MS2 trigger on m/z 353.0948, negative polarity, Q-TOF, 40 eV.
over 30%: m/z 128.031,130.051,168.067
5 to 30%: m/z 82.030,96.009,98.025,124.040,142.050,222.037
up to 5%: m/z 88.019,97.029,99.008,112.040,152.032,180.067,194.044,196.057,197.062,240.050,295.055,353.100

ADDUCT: [M-H]-
NEUTRAL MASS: 354.1027
FRAGMENTS: 222.037 C11H6F2NO2-; 168.067 C8H10NO3-; 142.050 C6H8NO3-; 130.051 C5H8NO3-; 128.031 C6H4F2N-
FORMULA: C16H16F2N2O5
RDBE: 9
GROUPS: carboxylic acid; amide; lactam; benzene ring; morpholine; aryl fluoride
SMILES: O=C(O)C1CN(C(=O)C2CC(=O)N(c3cc(F)cc(F)c3)C2)CCO1
